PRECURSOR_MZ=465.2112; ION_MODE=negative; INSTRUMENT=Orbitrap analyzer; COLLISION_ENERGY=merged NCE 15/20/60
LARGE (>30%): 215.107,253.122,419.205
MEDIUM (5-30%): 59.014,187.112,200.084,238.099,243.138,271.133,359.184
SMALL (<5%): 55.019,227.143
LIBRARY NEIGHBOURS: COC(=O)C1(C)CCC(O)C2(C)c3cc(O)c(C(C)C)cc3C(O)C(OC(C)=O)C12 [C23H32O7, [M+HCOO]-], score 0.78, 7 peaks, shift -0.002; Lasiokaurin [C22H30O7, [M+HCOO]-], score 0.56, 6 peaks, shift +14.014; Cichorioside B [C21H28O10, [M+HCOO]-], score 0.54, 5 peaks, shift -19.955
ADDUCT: [M+HCOO]-
CANDIDATE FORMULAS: C12H25F5N10O (-0.7 ppm), C19H34ClFN4OS (+1.0 ppm), C23H32O7 (-4.3 ppm), C19H37ClN4S2 (-4.3 ppm); 52 CHNOPSFCl formulas within 5 ppm
FORMULA: C23H32O7
FRAGMENTS: 419.205 C23H31O7-; 271.133 C17H19O3-; 253.122 C17H17O2-; 238.099 C16H14O2-; 215.107 C14H15O2-; 200.084 C13H12O2-; 187.112 C13H15O-; 59.014 C2H3O2-
NEUTRAL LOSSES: CH2O2 (formic acid from the adduct) to 419.205
RDBE: 8
SMILES: COC(=O)C1(C)CCC(O)C2(C)c3c(O)cc(C(C)C)cc3C(O)C(OC(C)=O)C12
